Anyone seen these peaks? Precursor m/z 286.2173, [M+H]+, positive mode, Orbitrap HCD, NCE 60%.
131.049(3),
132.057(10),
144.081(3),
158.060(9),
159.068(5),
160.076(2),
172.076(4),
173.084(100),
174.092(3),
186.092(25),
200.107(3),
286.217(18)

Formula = C19H27NO
Class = Quinolines and derivatives / Quinolones and derivatives
Name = 1-Methyl-2-nonylquinolin-4(1H)-one
Smiles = CCCCCCCCCc1cc(=O)c2ccccc2n1C
Main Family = Rutaceae
